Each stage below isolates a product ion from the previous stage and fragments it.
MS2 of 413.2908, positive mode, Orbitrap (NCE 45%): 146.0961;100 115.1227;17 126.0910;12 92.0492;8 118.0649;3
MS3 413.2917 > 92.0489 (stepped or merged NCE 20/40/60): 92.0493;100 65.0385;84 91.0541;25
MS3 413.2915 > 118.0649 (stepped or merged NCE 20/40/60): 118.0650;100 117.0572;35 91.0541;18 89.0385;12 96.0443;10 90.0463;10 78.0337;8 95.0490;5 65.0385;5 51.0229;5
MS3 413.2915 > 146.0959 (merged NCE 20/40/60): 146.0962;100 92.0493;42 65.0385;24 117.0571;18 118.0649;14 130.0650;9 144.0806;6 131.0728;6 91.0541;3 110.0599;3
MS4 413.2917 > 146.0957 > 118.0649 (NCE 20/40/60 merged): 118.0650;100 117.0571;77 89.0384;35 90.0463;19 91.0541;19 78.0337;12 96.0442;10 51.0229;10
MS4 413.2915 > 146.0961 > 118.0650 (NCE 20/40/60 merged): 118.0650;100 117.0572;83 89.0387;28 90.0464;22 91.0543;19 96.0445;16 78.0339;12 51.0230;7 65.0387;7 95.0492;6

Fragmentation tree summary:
C24H37N4O2+ -(C18H31N3O2)-> C6H6N+
C24H37N4O2+ -(C16H29N3O2)-> C8H8N+
C24H37N4O2+ -(C14H25N3O2)-> C10H12N+ -(C2H4)-> C8H8N+
C24H37N4O2+ -(C14H25N3O2)-> C10H12N+ -(C2H4)-> C8H8N+
adduct	[M+H]+
formula	C24H36N4O2
smiles	C1CC(CC(=O)N2CCN(CC)CC2)CCN1C(=O)C1(c2cccnc2)CCCC1
